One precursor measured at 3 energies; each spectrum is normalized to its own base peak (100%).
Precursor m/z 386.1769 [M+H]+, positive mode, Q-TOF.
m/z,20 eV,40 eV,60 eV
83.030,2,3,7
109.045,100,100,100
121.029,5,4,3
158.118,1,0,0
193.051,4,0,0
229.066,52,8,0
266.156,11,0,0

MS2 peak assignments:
229.066 C14H10FO2+; 109.045 C7H6F+
Give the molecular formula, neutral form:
C22H24FNO4
SMILES:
CC(OC(=O)c1ccccc1OCc1ccc(F)cc1)C(=O)NC1CCCC1
